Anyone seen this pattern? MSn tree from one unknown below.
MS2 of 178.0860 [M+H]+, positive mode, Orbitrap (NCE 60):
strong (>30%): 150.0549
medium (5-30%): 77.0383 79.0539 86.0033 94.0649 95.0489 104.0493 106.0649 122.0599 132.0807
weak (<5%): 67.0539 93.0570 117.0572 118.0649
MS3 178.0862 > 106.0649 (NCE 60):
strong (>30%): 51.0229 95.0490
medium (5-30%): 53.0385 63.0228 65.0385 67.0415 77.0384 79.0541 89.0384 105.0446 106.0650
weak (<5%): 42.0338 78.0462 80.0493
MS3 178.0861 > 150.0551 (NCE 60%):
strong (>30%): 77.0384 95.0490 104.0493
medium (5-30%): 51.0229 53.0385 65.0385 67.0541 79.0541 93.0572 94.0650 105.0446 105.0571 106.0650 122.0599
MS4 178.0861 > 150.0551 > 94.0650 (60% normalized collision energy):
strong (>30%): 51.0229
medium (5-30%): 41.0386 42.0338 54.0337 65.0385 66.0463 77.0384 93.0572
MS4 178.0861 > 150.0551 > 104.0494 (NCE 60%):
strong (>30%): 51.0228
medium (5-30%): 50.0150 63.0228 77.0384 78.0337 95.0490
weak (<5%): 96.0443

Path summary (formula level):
C10H12NO2+ -(C3H4O2)-> C7H8N+
C10H12NO2+ -(C2H4)-> C8H8NO2+ -(C2O2)-> C6H8N+
C10H12NO2+ -(C2H4)-> C8H8NO2+ -(CH2O2)-> C7H6N+
1. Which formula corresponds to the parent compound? C10H11NO2
2. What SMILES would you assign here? O=C(O)c1ccc2c(c1)CCCN2
